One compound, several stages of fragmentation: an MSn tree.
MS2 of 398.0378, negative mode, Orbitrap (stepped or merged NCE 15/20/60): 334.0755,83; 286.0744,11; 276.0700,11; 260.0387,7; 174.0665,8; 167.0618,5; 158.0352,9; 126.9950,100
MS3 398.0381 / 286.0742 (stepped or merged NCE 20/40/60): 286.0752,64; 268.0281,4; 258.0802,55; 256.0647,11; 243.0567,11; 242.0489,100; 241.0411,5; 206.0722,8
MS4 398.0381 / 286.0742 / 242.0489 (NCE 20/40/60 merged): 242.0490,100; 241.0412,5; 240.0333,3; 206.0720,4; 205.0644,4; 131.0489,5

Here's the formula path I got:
C16H14ClFN3O4S-, minus CHFO3S gives C15H13ClN3O-
Give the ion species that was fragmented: [M-H]-. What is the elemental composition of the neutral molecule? C16H15ClFN3O4S. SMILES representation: CN1c2cc(F)c(NC(=O)COc3ccc(Cl)cc3)cc2N(C)S1(=O)=O.
